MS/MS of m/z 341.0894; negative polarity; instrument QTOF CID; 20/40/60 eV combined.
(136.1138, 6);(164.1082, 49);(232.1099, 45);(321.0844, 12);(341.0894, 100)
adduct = [M-H]-
neutral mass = 342.0962
candidate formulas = C14H16F2N4O2S (+1.4 ppm), C9H11F5N8O (-2.7 ppm), C9H17ClF2N8S (+3.9 ppm); 93 CHNOPSFCl formulas within 10 ppm
formula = C14H16F2N4O2S
rdbe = 8
groups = urea, piperidine, furan
smiles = C1C(C)CCN(C(=O)Nc2nnc(C(F)F)s2)C1c1ccco1
